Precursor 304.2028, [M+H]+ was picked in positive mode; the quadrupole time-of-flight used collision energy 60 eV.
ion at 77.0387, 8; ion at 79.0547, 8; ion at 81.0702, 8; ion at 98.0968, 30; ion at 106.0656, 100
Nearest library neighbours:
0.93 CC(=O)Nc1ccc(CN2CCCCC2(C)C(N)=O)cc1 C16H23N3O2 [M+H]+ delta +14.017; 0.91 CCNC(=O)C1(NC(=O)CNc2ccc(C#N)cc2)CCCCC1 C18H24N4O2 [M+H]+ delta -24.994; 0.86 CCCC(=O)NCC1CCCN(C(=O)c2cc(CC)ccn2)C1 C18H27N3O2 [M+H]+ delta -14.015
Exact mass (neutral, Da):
303.1947
Neutral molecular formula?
C17H25N3O2
Fragment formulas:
106.0656 C7H8N+; 98.0968 C6H12N+; 81.0702 C6H9+
Any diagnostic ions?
77.0387 = phenyl
What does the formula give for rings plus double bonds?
7
In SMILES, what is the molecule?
CCNC(=O)c1ccc(CNC(=O)C2(N)CCCCC2)cc1
Identity:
4-{[(1-aminocyclohexyl)formamido]methyl}-N-ethylbenzamide
